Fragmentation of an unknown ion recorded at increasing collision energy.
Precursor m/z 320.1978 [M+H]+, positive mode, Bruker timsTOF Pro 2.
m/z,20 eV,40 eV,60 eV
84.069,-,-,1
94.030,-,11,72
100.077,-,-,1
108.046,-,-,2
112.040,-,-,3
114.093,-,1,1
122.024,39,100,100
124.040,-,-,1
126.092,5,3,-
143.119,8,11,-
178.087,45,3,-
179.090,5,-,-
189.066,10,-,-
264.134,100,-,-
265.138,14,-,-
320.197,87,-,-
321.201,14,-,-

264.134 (C13H18N3O3+) is most intense at low collision energy but is overtaken by 122.024 (C6H4NO2+) at high collision energy.
Formula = C17H25N3O3
Smiles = CC(C)COc1ncccc1C(=O)N1CC2OCCN(C)C2C1
